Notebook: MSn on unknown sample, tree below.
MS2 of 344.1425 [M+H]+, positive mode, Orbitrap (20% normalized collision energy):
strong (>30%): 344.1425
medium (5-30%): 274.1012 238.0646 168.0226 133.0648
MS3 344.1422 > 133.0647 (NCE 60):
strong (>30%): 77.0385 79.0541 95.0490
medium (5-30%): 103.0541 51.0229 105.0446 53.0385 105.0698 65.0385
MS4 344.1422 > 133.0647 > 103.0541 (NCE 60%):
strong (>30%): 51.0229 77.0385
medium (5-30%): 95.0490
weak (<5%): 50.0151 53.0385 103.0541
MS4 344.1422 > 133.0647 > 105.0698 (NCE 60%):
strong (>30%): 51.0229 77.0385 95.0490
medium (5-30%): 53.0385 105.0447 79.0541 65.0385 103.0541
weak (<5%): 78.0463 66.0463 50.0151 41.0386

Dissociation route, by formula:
C18H22N3O2S+ -(C9H13N3OS)-> C9H9O+ -(CH2O)-> C8H7+
C18H22N3O2S+ -(C9H13N3OS)-> C9H9O+ -(CO)-> C8H9+
Deduce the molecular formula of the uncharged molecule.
C18H21N3O2S
SMILES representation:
Cc1ccc(C(=O)CSc2ccc(NC(=O)C(C)C)nn2)c(C)c1
